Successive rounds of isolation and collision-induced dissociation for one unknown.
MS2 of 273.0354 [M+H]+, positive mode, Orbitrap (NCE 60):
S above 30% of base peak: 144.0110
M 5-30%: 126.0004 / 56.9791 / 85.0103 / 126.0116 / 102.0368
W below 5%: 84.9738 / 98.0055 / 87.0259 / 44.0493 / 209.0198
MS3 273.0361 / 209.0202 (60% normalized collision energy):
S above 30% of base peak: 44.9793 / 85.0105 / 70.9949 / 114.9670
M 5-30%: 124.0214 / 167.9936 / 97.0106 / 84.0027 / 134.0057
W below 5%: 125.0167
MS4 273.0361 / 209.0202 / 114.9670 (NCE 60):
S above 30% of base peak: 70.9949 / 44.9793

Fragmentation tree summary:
C10H13N2O3S2+, minus CH4O3 gives C9H9N2S2+
{"formula": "C10H12N2O3S2", "smiles": "Cc1nc(C(=O)NC2(C(=O)O)CCSC2)cs1", "name": "3-(2-Methylthiazole-4-carboxamido)tetrahydrothiophene-3-carboxylic acid"}
